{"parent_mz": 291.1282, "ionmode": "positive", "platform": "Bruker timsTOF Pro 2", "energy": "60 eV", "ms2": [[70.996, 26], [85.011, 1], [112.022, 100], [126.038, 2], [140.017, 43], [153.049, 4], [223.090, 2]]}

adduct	[M+H]+
formula	C14H18N4OS
smiles	Cc1nc(C)c(C(=O)N2CCCC2Cn2cccn2)s1
